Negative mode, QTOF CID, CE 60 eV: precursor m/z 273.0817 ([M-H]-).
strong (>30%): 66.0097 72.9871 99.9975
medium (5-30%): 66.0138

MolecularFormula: C13H14N4OS. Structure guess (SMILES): O=C(NCC1(c2ccccc2)CC1)Nc1nncs1.
